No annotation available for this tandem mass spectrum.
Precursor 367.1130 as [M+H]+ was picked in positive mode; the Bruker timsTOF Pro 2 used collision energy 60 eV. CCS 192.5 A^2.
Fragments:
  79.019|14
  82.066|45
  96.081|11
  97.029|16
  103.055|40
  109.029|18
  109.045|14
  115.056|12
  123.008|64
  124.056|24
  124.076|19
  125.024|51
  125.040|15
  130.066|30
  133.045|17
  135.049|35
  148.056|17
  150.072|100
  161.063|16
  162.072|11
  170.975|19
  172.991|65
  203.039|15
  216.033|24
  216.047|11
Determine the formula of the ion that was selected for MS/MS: C17H20FN2O4S+. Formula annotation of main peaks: 216.033 C8H10NO4S+; 172.991 C6H5O4S+; 150.072 C9H9FN+; 124.056 C7H7FN+; 82.066 C5H8N+. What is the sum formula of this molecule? C17H19FN2O4S. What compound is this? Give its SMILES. Cc1oc(C(=O)Nc2ccc(C3CC3)c(F)c2)cc1S(=O)(=O)N(C)C.
